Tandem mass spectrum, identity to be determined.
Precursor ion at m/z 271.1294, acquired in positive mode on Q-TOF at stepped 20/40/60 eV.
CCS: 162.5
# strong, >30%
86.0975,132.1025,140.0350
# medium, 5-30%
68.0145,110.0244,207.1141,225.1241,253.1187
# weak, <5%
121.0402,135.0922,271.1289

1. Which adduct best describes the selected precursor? [M+H]+
2. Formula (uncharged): C12H18N2O5
3. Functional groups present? carboxylic acid; amide; alcohol
4. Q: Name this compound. 2-{[3-(hydroxymethyl)-5-methyl-1,2-oxazol-4-yl]formamido}hexanoic acid
5. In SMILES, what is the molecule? CCCCC(NC(=O)c1c(CO)noc1C)C(=O)O
